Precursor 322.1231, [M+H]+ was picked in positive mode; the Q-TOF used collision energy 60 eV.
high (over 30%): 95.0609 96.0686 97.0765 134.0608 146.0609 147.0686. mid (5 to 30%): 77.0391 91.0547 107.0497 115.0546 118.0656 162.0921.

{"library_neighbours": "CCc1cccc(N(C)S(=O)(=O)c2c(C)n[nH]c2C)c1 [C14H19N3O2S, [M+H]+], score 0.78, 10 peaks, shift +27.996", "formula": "C15H19N3O3S", "fragments": "162.0921 C10H12NO+; 147.0686 C9H9NO+; 146.0609 C9H8NO+; 134.0608 C8H8NO+; 107.0497 C7H7O+; 97.0765 C5H9N2+; 96.0686 C5H8N2+; 95.0609 C5H7N2+", "groups": "aniline nitrogen; sulfonamide; benzene ring; pyrazole", "smiles": "Cc1ccc2c(c1)OC(C)CN2S(=O)(=O)c1c(C)n[nH]c1C"}
